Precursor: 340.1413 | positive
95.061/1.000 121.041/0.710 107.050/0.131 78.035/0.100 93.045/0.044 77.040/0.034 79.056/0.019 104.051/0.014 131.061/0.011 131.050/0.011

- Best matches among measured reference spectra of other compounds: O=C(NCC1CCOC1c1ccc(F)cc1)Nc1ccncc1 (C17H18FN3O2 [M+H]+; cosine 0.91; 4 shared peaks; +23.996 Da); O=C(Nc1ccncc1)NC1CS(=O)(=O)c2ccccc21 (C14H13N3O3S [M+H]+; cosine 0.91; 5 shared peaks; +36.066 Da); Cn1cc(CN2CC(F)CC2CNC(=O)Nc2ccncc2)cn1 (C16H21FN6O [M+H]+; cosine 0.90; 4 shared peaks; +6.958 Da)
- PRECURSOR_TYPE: [M+H]+
- Based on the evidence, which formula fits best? C17H17N5O3
- What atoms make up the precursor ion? C17H18N5O3+
- Product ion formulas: 121.041 C6H5N2O+; 107.050 C7H7O+; 95.061 C5H7N2+; 93.045 C5H5N2+; 78.035 C5H4N+
- Detected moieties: methoxy; urea; benzene ring; pyridine
- Structure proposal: COc1ccccc1C(NC(=O)Nc1ccncc1)c1noc(C)n1
- Best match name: 3-[(2-methoxyphenyl)(5-methyl-1,2,4-oxadiazol-3-yl)methyl]-1-(pyridin-4-yl)urea
- Which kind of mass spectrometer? Bruker timsTOF Pro 2
- Energy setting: 60 eV
- CCS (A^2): 184.0
